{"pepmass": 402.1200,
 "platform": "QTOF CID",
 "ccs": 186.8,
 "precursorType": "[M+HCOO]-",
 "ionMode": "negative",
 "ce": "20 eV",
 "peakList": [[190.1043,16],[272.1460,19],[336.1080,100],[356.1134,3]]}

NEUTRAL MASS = 357.1210
PRECURSOR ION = C18H22F2NO5S-
FORMULA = C17H21F2NO3S
RDBE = 7
SMILES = O=C(NCC1(c2c(F)cccc2F)CCCC1)C1CCS(=O)(=O)C1
